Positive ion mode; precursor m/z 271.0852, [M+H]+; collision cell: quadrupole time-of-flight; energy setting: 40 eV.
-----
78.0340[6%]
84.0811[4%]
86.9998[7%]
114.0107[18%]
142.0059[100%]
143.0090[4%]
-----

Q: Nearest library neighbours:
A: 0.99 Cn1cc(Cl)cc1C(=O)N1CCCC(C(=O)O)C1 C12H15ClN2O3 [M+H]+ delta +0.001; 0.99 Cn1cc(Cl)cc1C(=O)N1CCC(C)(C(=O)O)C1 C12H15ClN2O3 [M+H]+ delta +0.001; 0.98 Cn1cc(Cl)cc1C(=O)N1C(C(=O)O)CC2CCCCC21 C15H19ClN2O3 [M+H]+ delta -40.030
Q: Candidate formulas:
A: C12H15ClN2O3 (+3.0 ppm), C11H20Cl2O3 (-3.8 ppm), C7H16Cl2N6O (+6.1 ppm); 30 CHNOPSFCl formulas within 10 ppm
Q: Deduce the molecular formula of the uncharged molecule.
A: C12H15ClN2O3
Q: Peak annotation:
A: 142.0059 C6H5ClNO+, 114.0107 C5H5ClN+, 84.0811 C5H10N+, 78.0340 C5H4N+
Q: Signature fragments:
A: 84.0811 = tetrahydropyridinium (piperidine type)
Q: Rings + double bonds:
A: 6
Q: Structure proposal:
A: c1c(Cl)cn(C)c1C(=O)N1CCCCC1C(=O)O
